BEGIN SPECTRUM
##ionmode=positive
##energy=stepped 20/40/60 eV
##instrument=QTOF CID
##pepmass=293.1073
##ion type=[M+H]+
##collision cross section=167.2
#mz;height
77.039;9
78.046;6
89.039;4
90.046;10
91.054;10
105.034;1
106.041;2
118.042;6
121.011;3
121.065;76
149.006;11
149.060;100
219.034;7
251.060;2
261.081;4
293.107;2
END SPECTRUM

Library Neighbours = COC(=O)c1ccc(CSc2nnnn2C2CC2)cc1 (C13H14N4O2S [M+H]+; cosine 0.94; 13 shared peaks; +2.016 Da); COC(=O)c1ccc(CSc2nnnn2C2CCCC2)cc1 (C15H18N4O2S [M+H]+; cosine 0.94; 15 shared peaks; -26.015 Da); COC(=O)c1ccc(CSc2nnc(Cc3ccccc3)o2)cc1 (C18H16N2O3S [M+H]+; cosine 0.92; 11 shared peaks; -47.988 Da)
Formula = C13H16N4O2S
Precursor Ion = C13H17N4O2S+
Diagnostic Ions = 91.054 = benzyl/tropylium; 77.039 = phenyl
Groups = ester; methoxy; thioether; benzene ring
Smiles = COC(=O)c1ccc(CSc2nnnn2C(C)C)cc1
